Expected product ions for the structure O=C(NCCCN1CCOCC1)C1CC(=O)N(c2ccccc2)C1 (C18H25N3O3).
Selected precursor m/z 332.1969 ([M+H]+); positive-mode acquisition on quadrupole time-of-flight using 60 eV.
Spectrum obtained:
# Peak m/z	rel_int	Ion
140.071	12	C7H10NO2+
128.108	3	C7H14NO+
112.076	4	C6H10NO+
112.040	13	C5H6NO2+
106.066	100	C7H8N+
100.076	8	C5H10NO+
84.045	8	C4H6NO+
79.055	8	C6H7+
77.039	15	C6H5+
Ion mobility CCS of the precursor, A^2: 171.3
